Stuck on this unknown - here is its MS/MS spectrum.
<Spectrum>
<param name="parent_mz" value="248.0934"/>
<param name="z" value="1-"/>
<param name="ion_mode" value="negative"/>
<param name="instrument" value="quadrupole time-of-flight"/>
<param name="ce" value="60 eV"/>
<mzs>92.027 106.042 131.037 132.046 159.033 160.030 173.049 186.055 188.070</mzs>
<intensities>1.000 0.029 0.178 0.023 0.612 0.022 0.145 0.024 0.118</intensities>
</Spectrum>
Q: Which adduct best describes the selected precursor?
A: [M-H]-
Q: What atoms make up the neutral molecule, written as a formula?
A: C13H15NO4
Q: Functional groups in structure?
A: carboxylic acid; amide; methoxy; benzene ring
Q: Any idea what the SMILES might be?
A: COc1cccc(C(=O)NC2(CC(=O)O)CC2)c1
Q: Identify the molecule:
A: 2-[1-(3-methoxybenzamido)cyclopropyl]acetic acid
